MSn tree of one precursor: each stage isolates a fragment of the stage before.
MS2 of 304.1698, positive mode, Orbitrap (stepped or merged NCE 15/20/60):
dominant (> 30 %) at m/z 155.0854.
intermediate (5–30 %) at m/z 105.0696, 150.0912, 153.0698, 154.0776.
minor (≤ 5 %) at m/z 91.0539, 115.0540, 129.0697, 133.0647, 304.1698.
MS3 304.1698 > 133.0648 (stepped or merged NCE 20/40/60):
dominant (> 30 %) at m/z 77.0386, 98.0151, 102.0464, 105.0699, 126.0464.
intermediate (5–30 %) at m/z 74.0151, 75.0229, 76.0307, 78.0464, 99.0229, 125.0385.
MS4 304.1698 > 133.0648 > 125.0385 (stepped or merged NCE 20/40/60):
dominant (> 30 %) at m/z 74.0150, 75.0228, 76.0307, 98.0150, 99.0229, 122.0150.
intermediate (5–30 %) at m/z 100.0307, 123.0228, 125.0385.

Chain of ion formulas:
C21H22NO+ -(C12H13N)-> C9H9O+
Selected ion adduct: [M+H]+
Formula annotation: C21H21NO
Suggested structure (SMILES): CC(NC(=O)CCc1ccccc1)c1ccc2ccccc2c1
